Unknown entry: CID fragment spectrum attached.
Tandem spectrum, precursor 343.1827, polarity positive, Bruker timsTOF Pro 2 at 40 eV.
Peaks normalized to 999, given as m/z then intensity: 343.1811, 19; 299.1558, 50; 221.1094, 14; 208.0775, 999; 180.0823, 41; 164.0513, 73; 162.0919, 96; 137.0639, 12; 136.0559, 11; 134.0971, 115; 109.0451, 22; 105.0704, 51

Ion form [M+H]+; neutral M computed as 343.1827 - 1.0073 = 342.1754.
Accurate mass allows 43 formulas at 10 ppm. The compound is C20H23FN2O2 (+3.1 ppm, 10 rings plus double bonds).
MS2 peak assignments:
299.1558 C18H20FN2O+, loss of C2H4O
208.0775 C11H11FNO2+, loss of C9H13N
164.0513 C9H7FNO+, loss of C11H17NO
162.0919 C10H12NO+, loss of C10H12FNO
105.0704 C8H9+, loss of C12H15FN2O2
Assign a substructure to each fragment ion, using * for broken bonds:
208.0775 *C(=O)c1ccc(N2CCOCC2)c(F)c1
162.0919 *C(=O)N(C)c1cccc(C)c1C
105.0704 *c1cccc(C)c1C
Output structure Cc1cccc(N(C)C(=O)c2ccc(N3CCOCC3)c(F)c2)c1C, formula C20H23FN2O2.
